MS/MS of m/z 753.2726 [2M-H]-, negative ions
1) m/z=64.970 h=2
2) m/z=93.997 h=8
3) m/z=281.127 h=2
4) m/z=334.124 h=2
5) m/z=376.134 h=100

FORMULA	C18H23N3O4S
FRAGMENTS	376.134 C18H22N3O4S-; 93.997 CH4NO2S-
GROUPS	amide, sulfonamide, pyridine, furan
SMILES	CNS(=O)(=O)c1cc(C(=O)N2CCCCCC2c2ccncc2)c(C)o1
INSTRUMENT	Bruker timsTOF Pro 2
COLLISION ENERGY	40 eV
CCS	258.1
